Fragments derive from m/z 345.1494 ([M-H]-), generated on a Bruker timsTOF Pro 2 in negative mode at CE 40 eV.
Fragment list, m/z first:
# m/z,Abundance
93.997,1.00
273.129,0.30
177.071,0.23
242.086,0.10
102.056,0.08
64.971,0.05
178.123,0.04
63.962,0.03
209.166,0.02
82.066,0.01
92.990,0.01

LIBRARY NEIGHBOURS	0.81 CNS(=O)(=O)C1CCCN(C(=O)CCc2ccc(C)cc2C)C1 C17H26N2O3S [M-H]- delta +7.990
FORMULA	C15H26N2O5S
FRAGMENTS	273.129 C12H21N2O3S-, 242.086 C11H16NO3S-, 178.123 C11H16NO-, 102.056 C4H8NO2-, 93.997 CH4NO2S-, 64.971 HO2S-
RDBE	4
SMILES	OC(=O)CCN(C)S(=O)(=O)C1CCCN(C(=O)C2CCCC2)C1
